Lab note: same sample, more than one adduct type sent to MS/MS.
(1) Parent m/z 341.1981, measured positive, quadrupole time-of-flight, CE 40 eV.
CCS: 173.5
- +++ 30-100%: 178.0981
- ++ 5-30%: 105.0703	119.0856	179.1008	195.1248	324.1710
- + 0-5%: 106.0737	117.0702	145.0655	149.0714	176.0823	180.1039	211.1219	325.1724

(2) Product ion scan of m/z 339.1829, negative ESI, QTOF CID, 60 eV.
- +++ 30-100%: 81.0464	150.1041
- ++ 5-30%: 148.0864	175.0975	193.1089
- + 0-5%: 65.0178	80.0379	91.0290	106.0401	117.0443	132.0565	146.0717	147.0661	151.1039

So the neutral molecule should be 340.1908 from 341.1981 as [M+H]+, 340.1902 from 339.1829 as [M-H]-.
Formula: C19H24N4O2
Fragments: from the [M+H]+ precursor, 324.1710 C19H22N3O2+, 195.1248 C9H15N4O+, 178.0981 C9H12N3O+, 119.0856 C9H11+, 105.0703 C8H9+
Smiles: c1(C)ccc(CCC(=O)N2CCCC(c3cc(C(N)=O)[nH]n3)C2)cc1
Name: 3-{1-[3-(4-methylphenyl)propanoyl]piperidin-3-yl}-1H-pyrazole-5-carboxamide
